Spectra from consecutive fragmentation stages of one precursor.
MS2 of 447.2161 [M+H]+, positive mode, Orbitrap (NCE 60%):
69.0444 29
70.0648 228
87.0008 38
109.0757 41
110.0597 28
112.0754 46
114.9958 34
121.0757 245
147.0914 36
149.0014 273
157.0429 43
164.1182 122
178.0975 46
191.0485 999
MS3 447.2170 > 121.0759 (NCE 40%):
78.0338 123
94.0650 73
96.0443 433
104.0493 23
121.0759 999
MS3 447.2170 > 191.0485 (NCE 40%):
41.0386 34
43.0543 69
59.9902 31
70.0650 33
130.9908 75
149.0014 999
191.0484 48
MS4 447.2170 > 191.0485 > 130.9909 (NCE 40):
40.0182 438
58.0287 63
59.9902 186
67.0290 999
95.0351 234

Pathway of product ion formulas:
C21H31N6O3S+ -(C14H22N4O3S)-> C7H9N2+
C21H31N6O3S+ -(C15H20N4)-> C6H11N2O3S+ -(C3H8O)-> C3H3N2O2S+
formula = C21H30N6O3S
smiles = CC(C)n1cnc(S(=O)(=O)N2CCCC(C(=O)N3CCN(c4ccccn4)CC3)C2)c1
name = 1-(1-{[1-(PROPAN-2-YL)-1H-IMIDAZOL-4-YL]SULFONYL}PIPERIDINE-3-CARBONYL)-4-(PYRIDIN-2-YL)PIPERAZINE
